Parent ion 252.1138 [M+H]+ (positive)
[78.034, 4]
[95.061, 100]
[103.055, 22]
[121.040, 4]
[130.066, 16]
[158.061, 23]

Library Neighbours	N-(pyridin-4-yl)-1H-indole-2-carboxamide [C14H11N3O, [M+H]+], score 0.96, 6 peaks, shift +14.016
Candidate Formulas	C7H15ClFN7 (+1.5 ppm), C15H13N3O (+2.6 ppm), C7H14F5N3O (+3.3 ppm), C10H13F4N3 (+7.8 ppm), C11H19ClFNO2 (-9.2 ppm); 12 CHNOPSFCl formulas within 10 ppm
Formula	C15H13N3O
Smiles	Cc1ccc2cc(C(=O)Nc3ccncc3)[nH]c2c1
Instrument	Bruker timsTOF Pro 2
Collision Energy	40 eV
Ccs	164.5
